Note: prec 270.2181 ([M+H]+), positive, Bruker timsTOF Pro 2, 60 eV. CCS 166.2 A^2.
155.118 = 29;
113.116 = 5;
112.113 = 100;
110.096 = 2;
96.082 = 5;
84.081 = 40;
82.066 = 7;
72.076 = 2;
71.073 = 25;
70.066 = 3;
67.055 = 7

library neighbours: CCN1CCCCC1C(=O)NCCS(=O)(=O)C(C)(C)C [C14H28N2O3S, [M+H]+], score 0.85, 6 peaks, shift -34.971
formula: C14H27N3O2
groups: methoxy; tertiary amine; urea
smiles: COC1(CNC(=O)NC2CCC(N(C)C)C2)CCC1
